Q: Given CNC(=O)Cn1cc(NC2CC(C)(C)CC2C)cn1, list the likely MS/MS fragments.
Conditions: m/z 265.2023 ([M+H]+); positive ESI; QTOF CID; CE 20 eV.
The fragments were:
**dominant** 265.203 / 155.094
**intermediate** 206.166 / 96.056 / 177.137 / 130.099
**minor** 121.079 / 136.098 / 189.140 / 95.060
Ion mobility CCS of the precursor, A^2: 170.8
